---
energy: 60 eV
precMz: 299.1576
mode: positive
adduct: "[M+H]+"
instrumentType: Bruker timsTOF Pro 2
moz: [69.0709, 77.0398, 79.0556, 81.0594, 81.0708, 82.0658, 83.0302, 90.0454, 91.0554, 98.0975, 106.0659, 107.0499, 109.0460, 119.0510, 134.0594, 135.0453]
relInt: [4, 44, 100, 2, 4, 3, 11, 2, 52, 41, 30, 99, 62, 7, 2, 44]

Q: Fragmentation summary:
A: 135.0453 C8H7O2+, 98.0975 C6H12N+, 82.0658 C5H8N+, 81.0708 C6H9+, 69.0709 C5H9+
Q: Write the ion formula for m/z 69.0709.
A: C5H9+
Q: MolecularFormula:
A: C15H20F2N2O2
Q: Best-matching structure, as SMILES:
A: CC1(NC(=O)Cc2ccccc2OC(F)F)CCNCC1
